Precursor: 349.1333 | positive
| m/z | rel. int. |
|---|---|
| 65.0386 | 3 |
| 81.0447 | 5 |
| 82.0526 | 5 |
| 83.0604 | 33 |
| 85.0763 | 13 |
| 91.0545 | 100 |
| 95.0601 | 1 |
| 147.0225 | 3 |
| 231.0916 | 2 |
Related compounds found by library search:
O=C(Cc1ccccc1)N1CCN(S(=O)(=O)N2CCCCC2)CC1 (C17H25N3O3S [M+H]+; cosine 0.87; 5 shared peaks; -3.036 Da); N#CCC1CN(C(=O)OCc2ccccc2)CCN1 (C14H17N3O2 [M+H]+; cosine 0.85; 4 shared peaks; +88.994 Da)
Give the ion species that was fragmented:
[M+H]+
Q: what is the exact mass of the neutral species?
348.1256
Write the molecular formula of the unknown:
C16H20N4O3S
Which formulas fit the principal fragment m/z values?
147.0225 C4H7N2O2S+, 91.0545 C7H7+, 85.0763 C4H9N2+, 83.0604 C4H7N2+, 82.0526 C4H6N2+, 81.0447 C4H5N2+
Does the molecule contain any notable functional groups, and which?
amide; sulfonamide; benzene ring; piperazine; imidazole
Proposed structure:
Cn1cnc(S(=O)(=O)N2CCN(C(=O)Cc3ccccc3)CC2)c1
Instrument:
Bruker timsTOF Pro 2
Collision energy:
60 eV
CCS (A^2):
167.9
